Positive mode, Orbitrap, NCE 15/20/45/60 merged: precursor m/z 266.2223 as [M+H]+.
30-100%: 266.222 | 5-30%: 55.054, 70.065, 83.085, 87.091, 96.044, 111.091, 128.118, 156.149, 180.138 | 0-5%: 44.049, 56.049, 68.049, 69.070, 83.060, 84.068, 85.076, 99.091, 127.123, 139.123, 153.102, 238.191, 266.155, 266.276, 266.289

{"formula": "C15H27N3O", "smiles": "N1(C2CCN(C(=O)CC3CCCC3)C2)CCNCC1"}
